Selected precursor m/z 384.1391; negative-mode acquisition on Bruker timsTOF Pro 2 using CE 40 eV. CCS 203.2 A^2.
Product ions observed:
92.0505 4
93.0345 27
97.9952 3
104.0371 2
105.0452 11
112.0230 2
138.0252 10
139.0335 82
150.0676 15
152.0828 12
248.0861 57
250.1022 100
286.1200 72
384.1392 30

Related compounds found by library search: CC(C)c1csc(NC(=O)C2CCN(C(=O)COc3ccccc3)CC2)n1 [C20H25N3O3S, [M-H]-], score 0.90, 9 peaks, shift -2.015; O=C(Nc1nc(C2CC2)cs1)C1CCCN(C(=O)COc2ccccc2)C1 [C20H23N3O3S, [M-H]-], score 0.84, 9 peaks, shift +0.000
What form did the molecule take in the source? [M-H]-
Formula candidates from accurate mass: C20H23N3O3S (+0.9 ppm), C17H21F2N3O5 (+3.8 ppm), C10H21F6N7S (-5.1 ppm), C16H27Cl2F2N3O (-9.2 ppm); 102 CHNOPSFCl formulas within 10 ppm
Neutral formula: C20H23N3O3S
Identify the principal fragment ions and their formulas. 250.1022 C12H16N3OS-, 248.0861 C12H14N3OS-, 139.0335 C6H7N2S-
What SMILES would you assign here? O=C(Nc1nc(C2CC2)cs1)C1CCN(C(=O)COc2ccccc2)CC1
